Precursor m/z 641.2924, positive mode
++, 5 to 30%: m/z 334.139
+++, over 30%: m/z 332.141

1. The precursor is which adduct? [2M+Na]+
2. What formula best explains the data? C15H23N3O2S
3. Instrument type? Bruker timsTOF Pro 2
4. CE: 20 eV
5. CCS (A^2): 262.6
